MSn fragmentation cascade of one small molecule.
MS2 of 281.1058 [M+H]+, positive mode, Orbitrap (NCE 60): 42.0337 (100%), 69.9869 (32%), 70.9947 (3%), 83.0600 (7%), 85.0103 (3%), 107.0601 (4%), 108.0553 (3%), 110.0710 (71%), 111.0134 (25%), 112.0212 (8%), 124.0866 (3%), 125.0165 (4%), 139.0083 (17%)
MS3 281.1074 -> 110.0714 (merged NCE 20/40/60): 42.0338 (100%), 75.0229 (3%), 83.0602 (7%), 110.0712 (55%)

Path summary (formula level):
C12H17N4O2S+ -(C7H9NO2S)-> C5H8N3+
Formula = C12H16N4O2S
Smiles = COCc1nc(C)c(C(=O)N(C)c2cnn(C)c2)s1
